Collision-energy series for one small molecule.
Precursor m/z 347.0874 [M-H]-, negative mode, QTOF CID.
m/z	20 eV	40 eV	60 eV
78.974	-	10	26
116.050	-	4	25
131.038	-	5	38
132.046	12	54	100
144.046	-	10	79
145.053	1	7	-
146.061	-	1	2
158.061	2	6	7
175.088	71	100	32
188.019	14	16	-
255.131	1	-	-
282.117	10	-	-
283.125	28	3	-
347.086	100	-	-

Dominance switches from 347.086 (C17H16FN2O3S-) to 132.046 (C8H6NO-) across the collision energy range.
Annotate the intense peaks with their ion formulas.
188.019 C7H7FNO2S-, 175.088 C10H11N2O-, 144.046 C9H6NO-, 132.046 C8H6NO-, 131.038 C8H5NO-, 116.050 C8H6N-, 78.974 HNO2S-
Neutral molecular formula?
C17H17FN2O3S
2D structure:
c1cccc2c1N(CCNS(=O)(=O)Cc1ccc(F)cc1)C(=O)C2
